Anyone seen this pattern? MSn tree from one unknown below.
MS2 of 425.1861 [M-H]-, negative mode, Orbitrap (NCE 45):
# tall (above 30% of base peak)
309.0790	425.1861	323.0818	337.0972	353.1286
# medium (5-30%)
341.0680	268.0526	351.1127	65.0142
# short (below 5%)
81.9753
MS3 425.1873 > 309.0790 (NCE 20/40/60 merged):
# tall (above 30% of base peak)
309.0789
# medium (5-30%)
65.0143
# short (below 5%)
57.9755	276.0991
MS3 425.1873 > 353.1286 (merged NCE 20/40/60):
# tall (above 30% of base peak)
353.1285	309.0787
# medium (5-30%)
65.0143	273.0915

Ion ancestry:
C20H25N8OS- -(C4H8O)-> C16H17N8S-
{"formula": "C20H26N8OS", "class": "Organoheterocyclic compounds / Imidazopyrazines", "smiles": "CCN(Cc1cc(Nc2nc(C)cn3c(-c4cn[nH]c4)cnc23)sn1)C(C)(C)CO"}
